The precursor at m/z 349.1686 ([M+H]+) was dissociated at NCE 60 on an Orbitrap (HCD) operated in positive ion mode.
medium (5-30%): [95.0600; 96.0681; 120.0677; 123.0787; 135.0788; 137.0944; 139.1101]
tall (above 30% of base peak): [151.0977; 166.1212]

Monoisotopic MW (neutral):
348.1620
So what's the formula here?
C17H24N4O2S
Which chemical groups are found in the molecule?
sulfonamide; benzene ring; pyrimidine
Compound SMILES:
N(c1c(C)nc(N(C)C)nc1C)S(=O)(=O)c1cc(C)c(C)cc1C
